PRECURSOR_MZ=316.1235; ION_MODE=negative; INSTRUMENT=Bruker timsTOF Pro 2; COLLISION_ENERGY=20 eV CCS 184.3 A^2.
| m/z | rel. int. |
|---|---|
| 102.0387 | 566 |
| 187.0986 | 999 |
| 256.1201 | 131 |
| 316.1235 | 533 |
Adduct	[M-H]-
Neutral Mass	317.1310
Formula	C15H19N5OS
Fragments	256.1201 C13H14N5O-; 187.0986 C10H11N4-; 102.0387 C4H8NS-
Smiles	Cc1cc(C)n(-c2ccc(NC(=O)N3CCSCC3)cn2)n1
